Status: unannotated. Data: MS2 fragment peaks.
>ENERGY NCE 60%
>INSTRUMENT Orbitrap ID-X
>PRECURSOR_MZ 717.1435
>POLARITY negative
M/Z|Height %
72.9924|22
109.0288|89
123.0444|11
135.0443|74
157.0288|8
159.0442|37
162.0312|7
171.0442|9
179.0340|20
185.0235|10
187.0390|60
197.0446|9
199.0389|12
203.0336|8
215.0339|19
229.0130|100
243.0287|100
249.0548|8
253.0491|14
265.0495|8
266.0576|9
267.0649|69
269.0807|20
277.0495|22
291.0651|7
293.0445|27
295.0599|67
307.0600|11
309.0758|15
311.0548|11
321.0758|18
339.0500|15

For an [M-H]- ion, the uncharged species has mass 717.1435 + 1.0073 = 718.1508 Da.
Candidate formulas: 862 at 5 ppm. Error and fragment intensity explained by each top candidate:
C28H22F4N10O9 +0.1 ppm, 100%
C32H26N6O14 +0.1 ppm, 100%
C40H30O11S -0.1 ppm, 100%
C34H29F3O14 -0.2 ppm, 100%
C36H30O16 -3.6 ppm, 100%
Tied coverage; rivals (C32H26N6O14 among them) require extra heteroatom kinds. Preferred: C36H30O16, -3.6 ppm, RDBE 22.
Annotated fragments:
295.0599 C17H11O5-, loss of C19H18O11
267.0649 C16H11O4-, loss of C20H18O12
243.0287 C13H7O5-, loss of C23H22O11
229.0130 C12H5O5-, loss of C24H24O11
187.0390 C11H7O3-, loss of C25H22O13
135.0443 C8H7O2-, loss of C28H22O14
109.0288 C6H5O2-, loss of C30H24O14
Substructures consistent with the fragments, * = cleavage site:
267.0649 *C1=Cc2cc(O)c(O)cc2C(c2ccc(O)c(O)c2)C1*
Where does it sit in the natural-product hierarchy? Shikimates and Phenylpropanoids; Lignans; Neolignans
The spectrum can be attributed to Rabdosiin, C36H30O16, O=C(OC(Cc1ccc(O)c(O)c1)C(=O)O)C1=Cc2cc(O)c(O)cc2C(c2ccc(O)c(O)c2)C1C(=O)OC(Cc1ccc(O)c(O)c1)C(=O)O.
